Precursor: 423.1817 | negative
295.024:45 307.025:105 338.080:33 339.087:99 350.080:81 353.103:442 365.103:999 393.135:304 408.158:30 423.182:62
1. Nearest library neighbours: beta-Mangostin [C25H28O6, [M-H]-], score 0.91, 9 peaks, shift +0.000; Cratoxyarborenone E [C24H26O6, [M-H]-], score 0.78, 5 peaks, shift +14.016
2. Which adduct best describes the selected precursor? [M-H]-
3. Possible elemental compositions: C25H28O6 (+0.9 ppm), C17H32F4O5S (-4.0 ppm), C13H23F3N10O3 (-4.0 ppm); 73 CHNOPSFCl formulas within 5 ppm
4. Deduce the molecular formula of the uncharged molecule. C25H28O6
5. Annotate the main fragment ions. 393.135 C23H21O6-, 353.103 C20H17O6-, 339.087 C19H15O6-
6. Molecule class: Organoheterocyclic compounds > Benzopyrans
7. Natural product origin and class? Shikimates and Phenylpropanoids / Xanthones / Plant xanthones
8. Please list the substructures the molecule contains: phenol, methoxy, benzene ring, prenyl
9. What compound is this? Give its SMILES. c12c(O)c(CC=C(C)C)c(O)cc1oc1cc(OC)c(OC)c(CC=C(C)C)c1c2=O
10. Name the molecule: Cowaxanthone B
11. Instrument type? Orbitrap ID-X
12. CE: 45% (normalized)
